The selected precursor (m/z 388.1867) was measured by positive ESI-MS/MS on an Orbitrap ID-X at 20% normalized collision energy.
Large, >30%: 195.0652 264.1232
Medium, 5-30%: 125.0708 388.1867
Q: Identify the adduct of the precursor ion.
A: [M+H]+
Q: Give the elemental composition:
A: C20H25N3O5
Q: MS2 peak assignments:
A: 264.1232 C14H18NO4+; 195.0652 C10H11O4+; 125.0708 C6H9N2O+
Q: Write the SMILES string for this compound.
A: COc1ccc(C(=O)N2CCC(Oc3cc(C)nc(C)n3)C2)c(OC)c1OC
Q: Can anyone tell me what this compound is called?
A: 2,4-dimethyl-6-{[1-(2,3,4-trimethoxybenzoyl)pyrrolidin-3-yl]oxy}pyrimidine
